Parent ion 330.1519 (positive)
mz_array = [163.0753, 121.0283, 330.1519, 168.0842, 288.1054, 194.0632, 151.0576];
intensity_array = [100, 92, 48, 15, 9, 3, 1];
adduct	[M+H]+
formula	C19H23NO2S
fragments	288.1054 C16H18NO2S+; 194.0632 C10H12NOS+; 168.0842 C9H14NS+; 163.0753 C10H11O2+; 121.0283 C7H5O2+
smiles	CC(C)Oc1ccc(C(=O)N2CCC(c3ccsc3)CC2)cc1
instrument	Orbitrap ID-X
collision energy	NCE 30
